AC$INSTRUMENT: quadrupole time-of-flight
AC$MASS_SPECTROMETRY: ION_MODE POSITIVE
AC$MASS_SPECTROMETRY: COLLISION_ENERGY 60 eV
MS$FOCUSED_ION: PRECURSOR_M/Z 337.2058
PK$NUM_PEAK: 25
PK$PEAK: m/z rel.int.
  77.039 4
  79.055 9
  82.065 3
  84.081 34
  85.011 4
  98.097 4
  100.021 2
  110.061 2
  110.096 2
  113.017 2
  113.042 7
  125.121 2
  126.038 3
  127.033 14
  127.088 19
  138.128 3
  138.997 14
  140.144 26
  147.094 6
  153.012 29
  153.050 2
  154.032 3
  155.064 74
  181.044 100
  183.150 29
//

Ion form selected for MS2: [M+H]+
Formula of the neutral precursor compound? C17H28N4OS
Propose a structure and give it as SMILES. CC(C)CN1CCC(NC(=O)Nc2nc3c(s2)CCCC3)CC1
